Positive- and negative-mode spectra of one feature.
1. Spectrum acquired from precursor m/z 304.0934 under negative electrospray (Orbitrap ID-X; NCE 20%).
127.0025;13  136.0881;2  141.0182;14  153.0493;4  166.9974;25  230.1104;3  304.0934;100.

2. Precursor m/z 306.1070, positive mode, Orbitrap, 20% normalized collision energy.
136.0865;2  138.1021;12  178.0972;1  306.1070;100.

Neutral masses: 305.1007 from 304.0934 as [M-H]-; 305.0997 from 306.1070 as [M+H]+.
Formula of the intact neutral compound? C15H16FN3OS. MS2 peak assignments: from the [M-H]- precursor, 166.9974 C8H4FOS-, 141.0182 C7H6FS-, 127.0025 C6H4FS-. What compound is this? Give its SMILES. c1(F)ccc(SCC(=O)Nc2c3c(nn2C)CCC3)cc1.
